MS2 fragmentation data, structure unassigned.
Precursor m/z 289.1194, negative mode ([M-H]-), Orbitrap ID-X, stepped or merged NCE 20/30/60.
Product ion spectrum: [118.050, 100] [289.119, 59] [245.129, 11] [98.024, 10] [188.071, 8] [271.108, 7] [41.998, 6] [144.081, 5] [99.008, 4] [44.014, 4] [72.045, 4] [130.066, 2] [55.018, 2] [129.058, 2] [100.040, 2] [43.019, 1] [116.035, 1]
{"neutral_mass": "290.1267", "precursor_ion": "C15H17N2O4-", "fragments": "245.129 C14H17N2O2-, 118.050 C4H8NO3-, 98.024 C4H4NO2-", "neutral_losses": "CO2 (carbon dioxide) to 245.129", "diagnostic_ions": "41.998 = cyanate", "formula": "C15H18N2O4", "rdbe": "8", "groups": "carboxylic acid; amide; alcohol; benzene ring; indole", "smiles": "Cc1cc2ccccc2n1CC(=O)NC(CCO)C(=O)O"}
